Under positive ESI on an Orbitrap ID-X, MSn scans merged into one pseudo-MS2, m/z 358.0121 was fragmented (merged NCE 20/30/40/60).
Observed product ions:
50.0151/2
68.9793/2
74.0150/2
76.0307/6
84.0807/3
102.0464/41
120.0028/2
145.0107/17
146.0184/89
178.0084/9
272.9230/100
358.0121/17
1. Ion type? [M+H]+
2. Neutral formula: C14H16INS
3. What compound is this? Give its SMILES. Ic1ccc2scc(CN3CCCCC3)c2c1
